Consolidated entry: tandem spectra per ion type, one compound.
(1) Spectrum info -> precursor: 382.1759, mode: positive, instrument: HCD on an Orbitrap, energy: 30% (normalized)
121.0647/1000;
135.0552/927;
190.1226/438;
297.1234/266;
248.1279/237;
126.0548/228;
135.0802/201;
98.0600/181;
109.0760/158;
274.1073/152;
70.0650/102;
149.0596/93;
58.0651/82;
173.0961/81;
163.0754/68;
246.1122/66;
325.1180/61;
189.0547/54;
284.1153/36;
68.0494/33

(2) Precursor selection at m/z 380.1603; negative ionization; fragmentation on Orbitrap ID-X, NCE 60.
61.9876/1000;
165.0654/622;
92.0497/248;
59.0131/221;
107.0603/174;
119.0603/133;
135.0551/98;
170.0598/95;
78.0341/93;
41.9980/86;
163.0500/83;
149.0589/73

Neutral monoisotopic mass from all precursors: 381.1686 from 382.1759 as [M+H]+, 381.1676 from 380.1603 as [M-H]-.
Suggest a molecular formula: C21H23N3O4. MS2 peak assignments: from the [M-H]- precursor, 165.0654 C8H9N2O2-, 119.0603 C7H7N2-, 107.0603 C6H7N2-, 92.0497 C6H6N-, 59.0131 C2H3O2-. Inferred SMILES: COc1ccc(C2C(C(=O)NCc3ccncc3)OCC(=O)N2C2CC2)cc1.
